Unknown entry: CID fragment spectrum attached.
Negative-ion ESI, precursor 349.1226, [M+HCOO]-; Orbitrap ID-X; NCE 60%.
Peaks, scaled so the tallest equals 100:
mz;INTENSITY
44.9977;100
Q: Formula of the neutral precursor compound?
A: C16H20N2O2S
Q: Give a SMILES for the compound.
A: O=C(NCc1cc2ccccc2s1)NC1CCCC(O)C1
